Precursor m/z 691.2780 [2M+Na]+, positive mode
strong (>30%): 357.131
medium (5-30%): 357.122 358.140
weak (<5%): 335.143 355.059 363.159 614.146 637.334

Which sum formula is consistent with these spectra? C19H18N4O2
Instrument: Bruker timsTOF Pro 2
Energy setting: 20 eV
CCS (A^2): 245.9
